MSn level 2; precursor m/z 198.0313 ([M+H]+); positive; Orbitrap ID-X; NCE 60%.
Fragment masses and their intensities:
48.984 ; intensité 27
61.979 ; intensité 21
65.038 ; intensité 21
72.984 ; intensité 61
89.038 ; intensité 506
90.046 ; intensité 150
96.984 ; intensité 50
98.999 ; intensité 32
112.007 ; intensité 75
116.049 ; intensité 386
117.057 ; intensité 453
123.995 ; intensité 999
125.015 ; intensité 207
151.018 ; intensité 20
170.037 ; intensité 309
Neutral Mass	197.0244
Formula	C9H8ClNO2
Rdbe	6
Smiles	O=C(O)c1cc(C2CC2)c(Cl)cn1
Name	5-chloro-4-cyclopropylpyridine-2-carboxylic acid
